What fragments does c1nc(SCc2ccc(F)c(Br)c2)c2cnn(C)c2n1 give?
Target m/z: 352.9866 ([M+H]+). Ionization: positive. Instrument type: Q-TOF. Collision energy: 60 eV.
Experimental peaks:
HIGH (> 30 %) | 107.030 [C7H4F+],108.038 [C7H5F+],186.956 [C7H5BrF+]
Collision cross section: 167.4
